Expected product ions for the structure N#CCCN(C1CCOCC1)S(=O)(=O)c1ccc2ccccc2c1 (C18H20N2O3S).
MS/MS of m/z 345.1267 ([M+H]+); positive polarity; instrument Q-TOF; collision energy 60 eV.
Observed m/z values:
109.043 12
127.054 100 C10H7+
171.054 19
215.081 20
CCS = 187.0
